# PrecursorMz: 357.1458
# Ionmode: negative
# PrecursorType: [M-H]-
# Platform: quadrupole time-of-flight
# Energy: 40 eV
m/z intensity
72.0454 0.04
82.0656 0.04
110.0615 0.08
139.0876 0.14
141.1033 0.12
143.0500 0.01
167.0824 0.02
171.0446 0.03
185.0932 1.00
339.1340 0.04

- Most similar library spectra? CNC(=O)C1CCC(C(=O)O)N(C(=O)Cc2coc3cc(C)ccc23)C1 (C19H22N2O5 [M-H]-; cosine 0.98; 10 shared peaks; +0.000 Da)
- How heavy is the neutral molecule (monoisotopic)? 358.1529
- Formulas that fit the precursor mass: C19H22N2O5 (+0.6 ppm), C19H28ClFOS (-0.7 ppm), C18H25F2O3P (+6.0 ppm); 75 CHNOPSFCl formulas within 10 ppm
- Give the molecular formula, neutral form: C19H22N2O5
- Product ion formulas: 339.1340 C19H19N2O4-, 185.0932 C8H13N2O3-, 141.1033 C7H13N2O-, 139.0876 C7H11N2O-, 110.0615 C6H8NO-
- Losses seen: H2O (water) to 339.1340
- Structure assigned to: (2S,5S)-1-[2-(5-methyl-1-benzofuran-3-yl)acetyl]-5-(methylcarbamoyl)piperidine-2-carboxylic acid
- In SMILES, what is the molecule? CNC(=O)C1CCC(C(=O)O)N(C(=O)Cc2coc3ccc(C)cc23)C1
